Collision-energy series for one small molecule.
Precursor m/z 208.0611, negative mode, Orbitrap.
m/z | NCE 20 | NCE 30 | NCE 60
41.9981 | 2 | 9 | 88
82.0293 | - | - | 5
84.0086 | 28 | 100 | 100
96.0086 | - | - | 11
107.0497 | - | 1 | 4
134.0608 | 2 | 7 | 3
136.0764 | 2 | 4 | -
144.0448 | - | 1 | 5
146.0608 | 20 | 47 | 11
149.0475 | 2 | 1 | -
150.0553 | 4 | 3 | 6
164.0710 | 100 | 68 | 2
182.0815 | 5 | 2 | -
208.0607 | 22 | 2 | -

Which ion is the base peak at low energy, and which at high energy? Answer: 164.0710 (C9H10NO2-) and 84.0086 (C3H2NO2-), respectively.
ADDUCT	[M-H]-
FRAGMENTS	164.0710 C9H10NO2-, 146.0608 C9H8NO-, 96.0086 C4H2NO2-, 84.0086 C3H2NO2-, 41.9981 CNO-
FORMULA	C10H11NO4
SMILES	C1(=O)C2CC=CCC2C(=O)N1CC(=O)O
